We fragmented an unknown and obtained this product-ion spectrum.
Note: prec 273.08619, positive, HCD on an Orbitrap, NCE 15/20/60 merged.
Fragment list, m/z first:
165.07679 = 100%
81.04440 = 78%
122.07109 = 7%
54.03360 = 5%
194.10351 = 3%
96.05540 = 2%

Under [M+H]+, neutral M equals 273.08619 - 1.0073 = 272.0789 Da.
Formula: C9H13ClN6O2, +0.2 ppm, RDBE 6 (one of 15 candidates at 5 ppm).
Annotated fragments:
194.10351 C8H12N5O+, loss of CH2ClNO
165.07679 C7H9N4O+, loss of C2H5ClN2O
122.07109 C6H8N3+, loss of C3H6ClN3O2
Each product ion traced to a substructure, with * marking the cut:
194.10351 *CN(*)C(=O)NCc1cnc(C)nc1N
165.07679 *C(=O)NCc1cnc(C)nc1N
122.07109 *Cc1cnc(C)nc1N
We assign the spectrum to Nimustine, formula C9H13ClN6O2, SMILES O=NN(CCCl)C(=O)NCc1cnc(C)nc1N.
